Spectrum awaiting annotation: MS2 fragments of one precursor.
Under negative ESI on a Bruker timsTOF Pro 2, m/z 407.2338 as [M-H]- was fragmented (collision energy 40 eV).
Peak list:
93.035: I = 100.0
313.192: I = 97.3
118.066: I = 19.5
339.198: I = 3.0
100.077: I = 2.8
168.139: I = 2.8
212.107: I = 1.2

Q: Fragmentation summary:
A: 313.192 C19H25N2O2-; 118.066 C8H8N-; 93.035 C6H5O-
Q: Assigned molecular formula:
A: C25H32N2O3
Q: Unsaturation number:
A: 11
Q: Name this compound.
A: 1-(2,2-dimethylpropanoyl)-N-{[4-(phenoxymethyl)phenyl]methyl}piperidine-4-carboxamide
Q: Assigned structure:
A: CC(C)(C)C(=O)N1CCC(C(=O)NCc2ccc(COc3ccccc3)cc2)CC1
